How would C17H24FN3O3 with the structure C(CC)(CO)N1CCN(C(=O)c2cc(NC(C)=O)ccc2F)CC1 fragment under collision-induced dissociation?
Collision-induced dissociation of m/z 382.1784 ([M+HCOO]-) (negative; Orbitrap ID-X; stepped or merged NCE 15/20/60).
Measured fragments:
41.998 9
44.998 21
90.034 2
110.041 25
132.045 6
152.051 14
336.173 100
